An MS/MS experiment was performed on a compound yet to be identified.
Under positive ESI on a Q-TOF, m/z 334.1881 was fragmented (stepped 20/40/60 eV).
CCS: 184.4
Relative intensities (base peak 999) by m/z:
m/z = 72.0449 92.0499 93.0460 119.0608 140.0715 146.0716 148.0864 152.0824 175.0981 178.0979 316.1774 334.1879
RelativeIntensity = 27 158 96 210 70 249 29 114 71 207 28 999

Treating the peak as [M+H]+ leaves a neutral of 334.1881 - 1.0073 = 333.1808 Da.
23 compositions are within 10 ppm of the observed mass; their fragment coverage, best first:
C16H23N5O3 +2.2 ppm, 100%
C14H20FN9 -5.2 ppm, 92%
C21H23N3O -9.9 ppm, 92%
Only C16H23N5O3 explains m/z 140.0715, assigning it to C7H10NO2+; C14H20FN9 does not.
Given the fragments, C16H23N5O3 is the most plausible formula (+2.2 ppm; RDBE 8).
Can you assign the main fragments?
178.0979 C9H12N3O+, loss of C7H12N2O2
175.0981 C9H11N4+, loss of C7H13NO3
152.0824 C7H10N3O+, loss of C9H14N2O2
146.0716 C8H8N3+, loss of C8H16N2O3
119.0608 C7H7N2+, loss of C9H17N3O3
93.0460 C5H5N2+, loss of C11H19N3O3
92.0499 C6H6N+, loss of C10H18N4O3
Fragments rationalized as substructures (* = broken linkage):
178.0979 *C1CN(c2cc(COC)ncn2)C1
146.0716 *Cc1cc(N2CC(*)C2)ncn1
93.0460 *Cc1cc(*)ncn1
Taken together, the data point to COCc1cc(N2CC(N3CC(C(=O)N(C)C)CC3=O)C2)ncn1 (C16H23N5O3).
